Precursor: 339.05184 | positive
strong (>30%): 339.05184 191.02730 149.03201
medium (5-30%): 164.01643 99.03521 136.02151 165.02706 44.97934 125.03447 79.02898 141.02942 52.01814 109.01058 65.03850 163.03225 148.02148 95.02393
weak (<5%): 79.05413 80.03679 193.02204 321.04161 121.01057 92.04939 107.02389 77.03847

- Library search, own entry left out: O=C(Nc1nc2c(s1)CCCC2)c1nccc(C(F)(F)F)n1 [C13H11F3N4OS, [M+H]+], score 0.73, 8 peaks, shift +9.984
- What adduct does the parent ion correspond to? [M+H]+
- Which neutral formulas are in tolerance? C14H9F3N4OS (-1.0 ppm), C10H16FN4O2PS2 (+2.8 ppm), C10H12ClFN4O6 (+4.8 ppm); 60 CHNOPSFCl formulas within 5 ppm
- Predicted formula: C14H9F3N4OS
- Which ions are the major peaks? 191.02730 C9H7N2OS+, 163.03225 C8H7N2S+, 149.03201 C5H4F3N2+, 136.02151 C7H6NS+, 79.02898 C4H3N2+
- Title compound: N-(4-methyl-1,3-benzothiazol-2-yl)-4-(trifluoromethyl)pyrimidine-2-carboxamide
- Report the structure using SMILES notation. c1cc(C(F)(F)F)nc(C(=O)Nc2nc3c(C)cccc3s2)n1
- MS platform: Orbitrap ID-X, MSn scans merged into one pseudo-MS2
- Collision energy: NCE 20/40/45/60 merged
